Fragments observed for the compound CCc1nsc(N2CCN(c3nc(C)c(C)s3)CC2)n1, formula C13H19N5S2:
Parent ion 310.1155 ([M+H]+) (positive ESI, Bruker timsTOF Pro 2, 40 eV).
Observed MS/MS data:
Product m/z = 155.064 156.060 181.080 223.101 101.017 87.026 127.033 128.053
rel_int = 100 40 24 19 19 18 15 13
CCS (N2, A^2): 175.8
